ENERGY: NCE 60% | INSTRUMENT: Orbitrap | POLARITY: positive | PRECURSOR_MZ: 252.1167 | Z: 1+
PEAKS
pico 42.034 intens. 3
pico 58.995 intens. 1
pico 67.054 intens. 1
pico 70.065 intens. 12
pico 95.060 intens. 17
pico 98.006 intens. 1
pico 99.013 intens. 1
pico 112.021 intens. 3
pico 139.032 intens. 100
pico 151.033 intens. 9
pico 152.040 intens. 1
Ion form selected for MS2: [M+H]+. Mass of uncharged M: 251.1092. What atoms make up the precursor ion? C12H18N3OS+. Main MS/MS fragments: 151.033 C7H7N2S+, 139.032 C6H7N2S+, 70.065 C4H8N+. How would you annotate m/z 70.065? C4H8N+. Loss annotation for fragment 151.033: C5H11NO. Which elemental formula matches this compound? C12H17N3OS. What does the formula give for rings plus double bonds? 6. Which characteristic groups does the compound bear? secondary amine, imidazole, thiazole. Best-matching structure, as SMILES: Cc1nc2sccn2c1CNC1CCOCC1.
